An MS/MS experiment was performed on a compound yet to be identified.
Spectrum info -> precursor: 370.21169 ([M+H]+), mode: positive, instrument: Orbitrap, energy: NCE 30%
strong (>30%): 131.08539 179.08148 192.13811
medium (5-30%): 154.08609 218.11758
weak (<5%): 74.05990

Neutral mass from [M+H]+: 370.21169 - 1.0073 = 369.2044 Da.
We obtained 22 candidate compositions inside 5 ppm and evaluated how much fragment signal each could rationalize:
C15H28N7O2P +0.6 ppm, 100%
C14H24FN9O2 +1.9 ppm, 100%
C21H27N3O3 -2.2 ppm, 100%
Tie-break: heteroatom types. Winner C21H27N3O3 (-2.2 ppm, RDBE 10); runner-up C15H28N7O2P needs more element kinds.
Formulas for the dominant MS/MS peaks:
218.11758 C13H16NO2+, loss of C8H12N2O
192.13811 C12H18NO+, loss of C9H10N2O2
179.08148 C9H11N2O2+, loss of C12H17NO
154.08609 C8H12NO2+, loss of C13H16N2O
131.08539 C10H11+, loss of C11H17N3O3
74.05990 C3H8NO+, loss of C18H20N2O2
The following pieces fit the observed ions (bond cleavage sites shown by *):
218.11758 *C(=O)N1CCOC(CCc2ccccc2)C1
192.13811 *N1CCOC(CCc2ccccc2)C1
179.08148 *C(=O)NCc1noc2c1CCCC2
131.08539 *CC(*)CCc1ccccc1
Compound: 2-(2-phenylethyl)-N-[(4,5,6,7-tetrahydro-1,2-benzoxazol-3-yl)methyl]morpholine-4-carboxamide. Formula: C21H27N3O3. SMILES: c1ccccc1CCC1CN(C(=O)NCc2noc3c2CCCC3)CCO1.
